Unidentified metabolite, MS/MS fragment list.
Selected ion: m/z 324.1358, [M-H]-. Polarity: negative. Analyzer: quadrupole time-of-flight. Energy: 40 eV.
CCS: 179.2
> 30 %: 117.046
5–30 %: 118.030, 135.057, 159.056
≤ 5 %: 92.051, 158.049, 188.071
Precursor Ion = C18H18N3O3-
Fragments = 159.056 C9H7N2O-, 135.057 C7H7N2O-, 118.030 C7H4NO-, 117.046 C7H5N2-
Formula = C18H19N3O3
Groups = amide, aniline nitrogen, benzene ring
Name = 2-[2-(2-methyl-3,4-dihydro-2H-1,4-benzoxazin-4-yl)acetamido]benzamide
Smiles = CC1CN(CC(=O)Nc2ccccc2C(N)=O)c2ccccc2O1
